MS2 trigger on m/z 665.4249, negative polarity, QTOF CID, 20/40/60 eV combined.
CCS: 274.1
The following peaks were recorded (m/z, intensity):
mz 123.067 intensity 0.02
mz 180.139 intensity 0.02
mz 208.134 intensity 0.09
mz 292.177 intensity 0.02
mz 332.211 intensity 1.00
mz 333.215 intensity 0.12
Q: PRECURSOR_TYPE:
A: [2M-H]-
Q: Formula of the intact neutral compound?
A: C17H27N5O2
Q: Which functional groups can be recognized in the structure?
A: amide
Q: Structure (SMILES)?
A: N(C(=O)C1CCC(NC(=O)C(C)(C)C)CC1)c1nncn1C1CC1
Q: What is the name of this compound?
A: N-(4-cyclopropyl-4H-1,2,4-triazol-3-yl)-4-(2,2-dimethylpropanamido)cyclohexane-1-carboxamide
